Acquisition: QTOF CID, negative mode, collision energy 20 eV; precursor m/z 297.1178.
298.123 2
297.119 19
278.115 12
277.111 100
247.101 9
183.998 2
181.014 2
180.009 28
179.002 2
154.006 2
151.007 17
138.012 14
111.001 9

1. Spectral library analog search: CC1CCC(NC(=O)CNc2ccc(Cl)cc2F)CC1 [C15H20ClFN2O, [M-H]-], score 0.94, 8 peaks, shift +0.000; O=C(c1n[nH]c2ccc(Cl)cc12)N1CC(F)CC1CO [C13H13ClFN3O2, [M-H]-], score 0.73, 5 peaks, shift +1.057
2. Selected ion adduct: [M-H]-
3. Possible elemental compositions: C15H20ClFN2O (+0.9 ppm), C12H21ClF2N2O2 (-3.0 ppm), C12H20F2O6 (+7.7 ppm); 30 CHNOPSFCl formulas within 10 ppm
4. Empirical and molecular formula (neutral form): C15H20ClFN2O
5. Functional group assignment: amide; aniline nitrogen; benzene ring; aryl fluoride; aryl chloride
6. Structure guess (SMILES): CC1CCCCC1NC(=O)CNc1ccc(Cl)cc1F
